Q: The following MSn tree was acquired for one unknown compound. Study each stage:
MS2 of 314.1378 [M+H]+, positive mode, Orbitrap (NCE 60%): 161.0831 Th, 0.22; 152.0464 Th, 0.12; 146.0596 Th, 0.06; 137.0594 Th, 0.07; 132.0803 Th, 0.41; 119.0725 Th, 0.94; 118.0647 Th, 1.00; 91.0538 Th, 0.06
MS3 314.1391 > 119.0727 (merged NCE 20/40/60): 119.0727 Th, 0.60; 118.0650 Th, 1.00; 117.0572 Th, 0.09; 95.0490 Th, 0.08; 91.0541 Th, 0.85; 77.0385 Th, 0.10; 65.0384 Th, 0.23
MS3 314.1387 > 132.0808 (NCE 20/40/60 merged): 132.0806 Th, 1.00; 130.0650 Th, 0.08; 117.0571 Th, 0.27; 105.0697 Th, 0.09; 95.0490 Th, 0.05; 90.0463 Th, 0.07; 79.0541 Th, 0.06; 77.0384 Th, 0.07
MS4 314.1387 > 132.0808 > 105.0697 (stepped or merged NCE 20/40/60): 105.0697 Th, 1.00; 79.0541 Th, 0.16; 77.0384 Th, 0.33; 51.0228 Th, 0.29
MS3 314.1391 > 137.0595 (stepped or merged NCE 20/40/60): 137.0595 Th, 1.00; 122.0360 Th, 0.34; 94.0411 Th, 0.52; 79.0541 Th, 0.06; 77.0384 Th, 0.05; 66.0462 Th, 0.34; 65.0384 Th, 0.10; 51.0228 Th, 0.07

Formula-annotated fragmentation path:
C18H20NO4+ -(C10H11O4)-> C8H9N+
C18H20NO4+ -(C9H10O4)-> C9H10N+ -(CHN)-> C8H9+
C18H20NO4+ -(C10H11NO2)-> C8H9O2+
1. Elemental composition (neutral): C18H19NO4
2. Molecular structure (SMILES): COc1cc(CO)ccc1OCC(=O)N1CCc2ccccc21
